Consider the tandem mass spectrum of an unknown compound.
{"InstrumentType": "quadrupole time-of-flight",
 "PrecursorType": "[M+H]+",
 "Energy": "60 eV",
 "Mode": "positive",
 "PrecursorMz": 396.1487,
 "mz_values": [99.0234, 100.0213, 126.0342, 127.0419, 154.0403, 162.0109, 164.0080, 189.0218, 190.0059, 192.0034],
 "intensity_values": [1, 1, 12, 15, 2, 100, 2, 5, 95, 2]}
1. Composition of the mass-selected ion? C22H23ClN3O2+
2. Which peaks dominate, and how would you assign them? 190.0059 C10H5ClNO+, 189.0218 C10H6ClN2+, 162.0109 C9H5ClN+, 127.0419 C9H5N+, 126.0342 C9H4N+
3. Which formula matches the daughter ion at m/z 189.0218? C10H6ClN2+
4. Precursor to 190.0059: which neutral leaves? C12H18N2O
5. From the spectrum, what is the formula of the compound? C22H22ClN3O2
6. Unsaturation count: 13
7. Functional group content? amide, aniline nitrogen, benzene ring, pyridine, piperazine, aryl chloride
8. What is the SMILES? CCOc1ccccc1N1CCN(C(=O)c2ccc(Cl)c3cccnc23)CC1
